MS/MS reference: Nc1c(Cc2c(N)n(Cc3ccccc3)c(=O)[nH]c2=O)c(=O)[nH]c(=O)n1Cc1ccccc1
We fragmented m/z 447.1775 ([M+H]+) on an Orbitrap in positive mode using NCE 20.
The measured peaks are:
strong (>30%): 218.093 [C11H12N3O2+] 230.093 [C12H12N3O2+]
medium (5-30%): 91.054 [C7H7+]
